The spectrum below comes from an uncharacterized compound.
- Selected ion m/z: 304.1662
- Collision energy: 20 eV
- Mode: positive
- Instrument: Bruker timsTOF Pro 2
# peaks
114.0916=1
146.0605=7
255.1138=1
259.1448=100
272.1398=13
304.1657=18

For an [M+H]+ ion, the uncharged species has mass 304.1662 - 1.0073 = 303.1589 Da.
A 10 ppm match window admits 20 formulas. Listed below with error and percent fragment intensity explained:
C9H21N9OS -0.2 ppm, 94%
C11H24F3N3OS -1.0 ppm, 94%
C16H21N3O3 +2.1 ppm, 99%
C12H25F3NO2P +4.7 ppm, 94%
C11H22ClN7O +4.9 ppm, 93%
Result: C16H21N3O3 explains the most MS/MS signal at +2.1 ppm, RDBE 8.
Going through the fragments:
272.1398 C15H18N3O2+, loss of methanol (CH4O)
259.1448 C15H19N2O2+, loss of formamide (or NH3 + CO) (CH3NO)
146.0605 C9H8NO+, loss of C7H14N2O2
Fragments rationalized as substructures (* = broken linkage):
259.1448 *C1(COC)CCCN1Cc1ccc(C#N)c(OC)c1
146.0605 *Cc1ccc(C#N)c(OC)c1
Structure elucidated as COc1cc(CN2CCCC2(COC)C(N)=O)ccc1C#N; its formula is C16H21N3O3.
